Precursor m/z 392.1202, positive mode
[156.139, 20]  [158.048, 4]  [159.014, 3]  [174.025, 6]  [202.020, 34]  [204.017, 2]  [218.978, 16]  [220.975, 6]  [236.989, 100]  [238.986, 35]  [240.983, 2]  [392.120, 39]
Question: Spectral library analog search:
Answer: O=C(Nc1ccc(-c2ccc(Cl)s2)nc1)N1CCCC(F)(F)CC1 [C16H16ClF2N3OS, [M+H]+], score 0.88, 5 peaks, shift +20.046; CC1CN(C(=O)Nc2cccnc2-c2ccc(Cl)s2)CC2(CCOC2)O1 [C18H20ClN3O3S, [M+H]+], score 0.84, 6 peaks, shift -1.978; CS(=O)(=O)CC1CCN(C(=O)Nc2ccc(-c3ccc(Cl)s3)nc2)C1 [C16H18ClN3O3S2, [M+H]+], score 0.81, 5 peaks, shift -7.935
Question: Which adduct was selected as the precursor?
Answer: [M+H]+
Question: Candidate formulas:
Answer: C17H16ClF2N7 (+1.4 ppm), C19H22ClN3O2S (+2.0 ppm), C12H27ClN3O5PS (+8.1 ppm); 142 CHNOPSFCl formulas within 10 ppm
Question: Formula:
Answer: C19H22ClN3O2S
Question: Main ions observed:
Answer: 236.989 C10H6ClN2OS+; 218.978 C10H4ClN2S+; 174.025 C9H6N2S+; 156.139 C9H18NO+
Question: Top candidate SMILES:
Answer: C1CC(C2CCOCC2)CN1C(=O)Nc1cccnc1-c1ccc(Cl)s1
Question: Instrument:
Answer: Bruker timsTOF Pro 2
Question: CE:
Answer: stepped 20/40/60 eV
Question: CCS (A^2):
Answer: 196.6
